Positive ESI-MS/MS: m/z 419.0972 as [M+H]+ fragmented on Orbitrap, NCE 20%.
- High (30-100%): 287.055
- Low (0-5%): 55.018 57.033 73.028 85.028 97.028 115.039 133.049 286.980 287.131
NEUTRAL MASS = 418.0900
FORMULA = C20H18O10
FRAGMENTS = 287.055 C15H11O6+; 133.049 C5H9O4+
CLASS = Flavonoid glycosides
NP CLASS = Shikimates and Phenylpropanoids; Flavonoids; Flavonols
SMILES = O=c1c(OC2OC(CO)C(O)C2O)c(-c2ccc(O)cc2)oc2cc(O)cc(O)c12
NAME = Juglanin
REPORTED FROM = Rosa gallica, Polygonum aviculare, Phlebodium decumanum, Rosa rugosa, among others
